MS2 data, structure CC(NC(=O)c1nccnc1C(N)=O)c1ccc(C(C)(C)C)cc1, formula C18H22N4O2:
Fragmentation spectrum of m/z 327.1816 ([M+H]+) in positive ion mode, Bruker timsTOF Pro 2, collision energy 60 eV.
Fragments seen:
79.031/0.12(C4H3N2+) 91.055/0.14(C7H7+) 105.071/0.07(C8H9+) 117.071/0.08(C9H9+) 131.086/1.00(C10H11+) 146.110/0.62(C11H14+) 150.030/0.11(C6H4N3O2+) 161.133/0.12(C12H17+)
CCS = 187.5
